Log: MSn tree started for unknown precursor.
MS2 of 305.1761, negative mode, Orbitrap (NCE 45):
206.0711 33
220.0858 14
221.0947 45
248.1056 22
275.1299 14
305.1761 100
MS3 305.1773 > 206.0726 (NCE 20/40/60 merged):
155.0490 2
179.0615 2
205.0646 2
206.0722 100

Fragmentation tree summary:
C19H21N4- -(C6H13N)-> C13H8N3-
Give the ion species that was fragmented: [M-H]-
What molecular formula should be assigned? C19H22N4
Please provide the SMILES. CCCc1cc(NC(C)CC)n2c(nc3ccccc32)c1C#N
